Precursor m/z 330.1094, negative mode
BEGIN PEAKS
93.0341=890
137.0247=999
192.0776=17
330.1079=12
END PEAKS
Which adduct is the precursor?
[M-H]-
Which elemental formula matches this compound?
C16H17N3O5
What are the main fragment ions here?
137.0247 C7H5O3-, 93.0341 C6H5O-
What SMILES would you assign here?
Cc1n[nH]c(=O)c(C(=O)NCCOc2ccc(C(=O)O)cc2)c1C
MS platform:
Bruker timsTOF Pro 2
Which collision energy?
stepped 20/40/60 eV
CCS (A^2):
180.4
